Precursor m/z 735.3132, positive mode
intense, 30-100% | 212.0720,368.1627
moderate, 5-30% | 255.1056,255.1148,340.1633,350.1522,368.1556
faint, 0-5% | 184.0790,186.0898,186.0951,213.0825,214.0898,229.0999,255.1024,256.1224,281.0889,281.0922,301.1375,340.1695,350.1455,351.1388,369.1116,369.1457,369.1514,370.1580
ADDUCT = [2M+H]+
FORMULA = C20H21N3O4
RDBE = 12
GROUPS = amide, imide, benzene ring
SMILES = O=C1CC(NC(=O)c2nc(-c3ccccc3)oc2C2CC2)C(=O)N1C(C)C
INSTRUMENT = Bruker timsTOF Pro 2
COLLISION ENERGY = 40 eV
